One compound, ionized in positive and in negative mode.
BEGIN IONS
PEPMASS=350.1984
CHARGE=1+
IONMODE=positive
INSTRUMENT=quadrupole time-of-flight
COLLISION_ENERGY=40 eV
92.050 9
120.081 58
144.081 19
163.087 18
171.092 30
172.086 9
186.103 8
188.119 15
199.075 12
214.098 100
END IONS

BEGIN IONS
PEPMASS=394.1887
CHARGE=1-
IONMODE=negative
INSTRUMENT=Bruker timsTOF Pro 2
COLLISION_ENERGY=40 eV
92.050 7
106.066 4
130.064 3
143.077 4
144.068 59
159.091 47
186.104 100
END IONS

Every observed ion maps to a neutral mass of 349.1911 from 350.1984 as [M+H]+, 349.1905 from 394.1887 as [M+HCOO]-.
FORMULA: C20H23N5O
FRAGMENTS: from the [M+H]+ precursor, 214.098 C12H12N3O+; 188.119 C11H14N3+; 171.092 C11H11N2+; 163.087 C9H11N2O+; 120.081 C8H10N+
SMILES: c1ccc(CC(C)NC(=O)Nc2cnn(-c3cccc(C)c3)c2C)cn1
